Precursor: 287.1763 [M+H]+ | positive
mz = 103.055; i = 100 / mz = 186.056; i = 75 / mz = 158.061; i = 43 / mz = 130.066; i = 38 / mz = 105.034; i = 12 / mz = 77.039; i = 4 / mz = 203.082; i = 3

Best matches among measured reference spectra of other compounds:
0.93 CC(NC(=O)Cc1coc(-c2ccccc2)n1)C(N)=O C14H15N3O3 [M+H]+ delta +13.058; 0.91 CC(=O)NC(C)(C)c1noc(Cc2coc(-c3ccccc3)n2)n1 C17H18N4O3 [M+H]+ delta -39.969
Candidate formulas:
C17H22N2O2 (+3.1 ppm), C14H26ClF3 (+5.3 ppm), C12H20F2N6 (-9.5 ppm); 17 CHNOPSFCl formulas within 10 ppm
Predicted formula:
C17H22N2O2
Fragmentation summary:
186.056 C11H8NO2+; 158.061 C10H8NO+; 130.066 C9H8N+; 77.039 C6H5+
Indicative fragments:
77.039 = phenyl
Can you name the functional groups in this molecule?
amide; benzene ring
What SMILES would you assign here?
C(C)C(C)(CC)NC(=O)Cc1coc(-c2ccccc2)n1
Which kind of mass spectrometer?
Bruker timsTOF Pro 2
CE:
40 eV
CCS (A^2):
173.9
